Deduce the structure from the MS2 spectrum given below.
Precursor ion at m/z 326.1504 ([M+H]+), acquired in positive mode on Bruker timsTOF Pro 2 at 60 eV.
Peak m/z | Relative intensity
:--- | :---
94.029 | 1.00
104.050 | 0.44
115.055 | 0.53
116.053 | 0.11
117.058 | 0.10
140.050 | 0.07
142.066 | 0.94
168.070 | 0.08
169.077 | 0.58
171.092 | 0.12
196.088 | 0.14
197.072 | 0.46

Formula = C18H19N3O3
Smiles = Cc1nc(-c2ccccc2)ncc1C(=O)NC1CCCC1C(=O)O
